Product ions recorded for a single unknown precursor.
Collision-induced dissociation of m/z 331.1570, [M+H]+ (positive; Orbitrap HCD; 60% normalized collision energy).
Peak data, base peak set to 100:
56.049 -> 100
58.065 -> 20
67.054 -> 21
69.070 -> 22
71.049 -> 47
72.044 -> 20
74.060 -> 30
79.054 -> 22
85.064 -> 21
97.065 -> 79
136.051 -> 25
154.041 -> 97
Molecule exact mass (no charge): 330.1503. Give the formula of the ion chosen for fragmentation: C14H21F2N4O3+. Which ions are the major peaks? 154.041 C6H5FN3O+; 97.065 C6H9O+; 56.049 C3H6N+. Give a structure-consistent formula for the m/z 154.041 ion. C6H5FN3O+. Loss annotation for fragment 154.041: C8H16FNO2. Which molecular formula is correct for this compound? C14H20F2N4O3. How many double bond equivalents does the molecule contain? 6. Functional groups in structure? urea; morpholine; pyrazole. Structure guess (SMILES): Cn1ncc(NC(=O)N2CCOC(C3CCCO3)C2)c1C(F)F.
